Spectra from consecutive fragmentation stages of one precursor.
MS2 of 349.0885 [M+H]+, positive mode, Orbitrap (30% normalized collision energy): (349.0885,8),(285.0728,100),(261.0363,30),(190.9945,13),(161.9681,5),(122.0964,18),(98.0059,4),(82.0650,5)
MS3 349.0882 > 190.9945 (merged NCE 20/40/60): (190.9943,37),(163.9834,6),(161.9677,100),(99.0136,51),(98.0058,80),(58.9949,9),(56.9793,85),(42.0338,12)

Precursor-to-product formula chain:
C13H21N2O5S2+ -(C8H14O3)-> C5H7N2O2S2+
Which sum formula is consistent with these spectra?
C13H20N2O5S2
Structure, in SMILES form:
Cc1ncc(S(=O)(=O)N2CCC(O)(C(C)(C)C(=O)O)CC2)s1
Identify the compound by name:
2-{4-hydroxy-1-[(2-methyl-1,3-thiazol-5-yl)sulfonyl]piperidin-4-yl}-2-methylpropanoic acid
